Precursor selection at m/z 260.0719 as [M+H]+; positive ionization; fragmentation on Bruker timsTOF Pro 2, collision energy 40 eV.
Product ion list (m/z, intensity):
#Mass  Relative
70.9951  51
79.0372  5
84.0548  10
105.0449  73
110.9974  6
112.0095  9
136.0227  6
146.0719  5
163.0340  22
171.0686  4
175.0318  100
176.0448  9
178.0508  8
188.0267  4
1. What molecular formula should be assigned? C10H9N7S
2. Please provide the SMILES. c1ccc(-c2nc(CNc3nnn[nH]3)cs2)nc1
